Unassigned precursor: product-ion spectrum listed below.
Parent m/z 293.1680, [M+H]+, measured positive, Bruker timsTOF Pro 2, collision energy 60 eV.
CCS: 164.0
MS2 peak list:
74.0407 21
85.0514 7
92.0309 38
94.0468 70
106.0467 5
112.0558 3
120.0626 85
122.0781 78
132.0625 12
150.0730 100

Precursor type [M+H]+; M(neutral) = 293.1680 - 1.0073 = 292.1607 Da.
10 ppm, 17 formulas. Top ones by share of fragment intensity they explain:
C13H22F2N2O3 +3.0 ppm, 100%
C13H25FN2O2S -4.6 ppm, 76%
C11H19F3N6 -5.5 ppm, 76%
C14H29O2PS -6.4 ppm, 93%
Anyone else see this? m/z 74.0407 fits C3H5FN+ from C13H22F2N2O3 but nothing from C14H29O2PS.
Best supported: C13H22F2N2O3, mass error +3.0 ppm, RDBE 3.
Can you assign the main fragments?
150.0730 C6H10F2NO+, loss of C7H13NO2
122.0781 C5H10F2N+, loss of C8H13NO3
120.0626 C5H8F2N+, loss of C8H15NO3
94.0468 C3H6F2N+, loss of C10H17NO3
92.0309 C3H4F2N+, loss of C10H19NO3
These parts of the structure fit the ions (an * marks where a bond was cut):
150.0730 *C1COCCN1CC(F)F
94.0468 *CN(*)CC(F)F
92.0309 *CN(*)CC(F)F
The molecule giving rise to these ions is O=C(NCC1CCCCO1)C1COCCN1CC(F)F (C13H22F2N2O3).
